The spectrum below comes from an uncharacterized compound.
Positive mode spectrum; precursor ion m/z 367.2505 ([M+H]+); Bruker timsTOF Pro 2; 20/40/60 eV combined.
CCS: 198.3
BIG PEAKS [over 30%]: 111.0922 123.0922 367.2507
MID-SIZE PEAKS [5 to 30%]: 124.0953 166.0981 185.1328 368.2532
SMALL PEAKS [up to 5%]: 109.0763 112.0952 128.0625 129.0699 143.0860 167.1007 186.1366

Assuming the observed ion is [M+H]+, M is 367.2505 - 1.0073 = 366.2432 Da.
Within 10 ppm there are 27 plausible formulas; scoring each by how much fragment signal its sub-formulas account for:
C19H31FN4O2 +0.3 ppm, 86%
C20H35N2O2P -1.1 ppm, 77%
C22H30N4O +3.4 ppm, 85%
C19H34N4OS -5.8 ppm, 85%
Rather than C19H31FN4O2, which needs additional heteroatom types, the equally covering C22H30N4O is selected (+3.4 ppm, RDBE 10).
Fragment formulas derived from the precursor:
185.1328 C14H17+, loss of C8H14N4O
166.0981 C8H12N3O+, loss of C14H19N
143.0860 C11H11+, loss of C11H20N4O
123.0922 C7H11N2+, loss of C15H20N2O
111.0922 C6H11N2+, loss of C16H20N2O
Matched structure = 1-(5,5-dimethyl-1,2,2a,3,4,5-hexahydroacenaphthylen-1-yl)-3-[(1,3,5-trimethyl-1H-pyrazol-4-yl)methyl]urea, C22H30N4O, Cc1nn(C)c(C)c1CNC(=O)NC1CC2CCC(C)(C)c3cccc1c32
Why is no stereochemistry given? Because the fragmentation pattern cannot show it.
